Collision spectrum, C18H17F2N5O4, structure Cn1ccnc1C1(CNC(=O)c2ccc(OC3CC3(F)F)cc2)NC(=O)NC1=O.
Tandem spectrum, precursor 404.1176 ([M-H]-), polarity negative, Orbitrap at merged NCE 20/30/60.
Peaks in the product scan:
Abundant (> 30 %): m/z 179.0570 [C7H7N4O2-]
Less abundant (5–30 %): m/z 41.9980 [CNO-]
Low abundance (≤ 5 %): m/z 164.0331,404.1182 [C18H16F2N5O4-]
